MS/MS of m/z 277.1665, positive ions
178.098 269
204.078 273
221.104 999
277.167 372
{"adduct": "[M+H]+", "formula": "C14H20N4O2", "smiles": "CC(C)(C)NC(=O)Nc1ncccc1OCCCC#N", "name": "3-tert-butyl-1-[3-(3-cyanopropoxy)pyridin-2-yl]urea", "instrument": "Bruker timsTOF Pro 2", "collision_energy": "20 eV", "ccs": "165.8"}
